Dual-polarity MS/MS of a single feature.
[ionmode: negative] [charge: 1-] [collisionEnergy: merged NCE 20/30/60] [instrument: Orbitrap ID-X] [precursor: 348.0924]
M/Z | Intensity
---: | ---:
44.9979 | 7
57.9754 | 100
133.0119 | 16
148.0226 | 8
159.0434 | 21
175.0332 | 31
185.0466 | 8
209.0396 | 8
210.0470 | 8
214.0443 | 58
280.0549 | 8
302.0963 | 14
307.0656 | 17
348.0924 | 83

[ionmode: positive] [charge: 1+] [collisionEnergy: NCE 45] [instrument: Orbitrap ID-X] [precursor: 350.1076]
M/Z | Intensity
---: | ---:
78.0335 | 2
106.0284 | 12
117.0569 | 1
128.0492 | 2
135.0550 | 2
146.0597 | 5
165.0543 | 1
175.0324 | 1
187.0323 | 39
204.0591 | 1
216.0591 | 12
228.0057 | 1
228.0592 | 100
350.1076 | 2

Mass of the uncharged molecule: 349.0997 from 348.0924 as [M-H]-, 349.1003 from 350.1076 as [M+H]+.
1. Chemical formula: C18H15N5OS
2. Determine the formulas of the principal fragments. from the [M+H]+ precursor, 228.0592 C12H10N3S+; 216.0591 C11H10N3S+; 106.0284 C6H4NO+
3. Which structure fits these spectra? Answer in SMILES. Cc1nn2c(CNC(=O)c3cccnc3)c(-c3ccccc3)nc2s1
4. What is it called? N-({2-METHYL-6-PHENYLIMIDAZO[2,1-B][1,3,4]THIADIAZOL-5-YL}METHYL)PYRIDINE-3-CARBOXAMIDE
